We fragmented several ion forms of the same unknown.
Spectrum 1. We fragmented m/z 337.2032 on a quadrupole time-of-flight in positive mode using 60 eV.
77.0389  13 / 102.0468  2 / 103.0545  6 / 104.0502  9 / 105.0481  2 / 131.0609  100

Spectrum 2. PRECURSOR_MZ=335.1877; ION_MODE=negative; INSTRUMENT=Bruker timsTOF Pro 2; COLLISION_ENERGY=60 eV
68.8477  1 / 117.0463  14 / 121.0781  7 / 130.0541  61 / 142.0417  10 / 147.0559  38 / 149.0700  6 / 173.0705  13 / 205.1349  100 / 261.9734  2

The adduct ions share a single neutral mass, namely 336.1959 from 337.2032 as [M+H]+, 336.1950 from 335.1877 as [M-H]-.
Q: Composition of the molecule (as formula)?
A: C20H24N4O
Q: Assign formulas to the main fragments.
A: from the [M+H]+ precursor, 131.0609 C8H7N2+; 104.0502 C7H6N+; 103.0545 C8H7+; 77.0389 C6H5+
Q: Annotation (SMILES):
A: Cc1ccc(NCc2cccc3cn[nH]c23)cc1NC(=O)C(C)(C)C
